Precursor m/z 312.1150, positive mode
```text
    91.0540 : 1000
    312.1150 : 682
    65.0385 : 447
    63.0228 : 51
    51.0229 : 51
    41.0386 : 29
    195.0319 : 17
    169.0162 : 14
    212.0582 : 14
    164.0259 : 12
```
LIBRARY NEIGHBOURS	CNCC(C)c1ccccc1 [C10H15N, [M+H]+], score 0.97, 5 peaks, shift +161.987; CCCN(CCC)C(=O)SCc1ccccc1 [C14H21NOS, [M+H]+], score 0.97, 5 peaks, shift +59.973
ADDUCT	[M+H]+
NEUTRAL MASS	311.1077
FORMULA	C19H18ClNO
PRECURSOR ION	C19H19ClNO+
FRAGMENTS	91.0540 C7H7+; 65.0385 C5H5+; 63.0228 C5H3+; 51.0229 C4H3+
DIAGNOSTIC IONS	91.0540 = benzyl/tropylium
SMILES	O=C1C=C(NCc2ccccc2)CC(c2ccc(Cl)cc2)C1
INSTRUMENT	Orbitrap ID-X, MSn scans merged into one pseudo-MS2
COLLISION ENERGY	NCE 20/40/45/60 merged
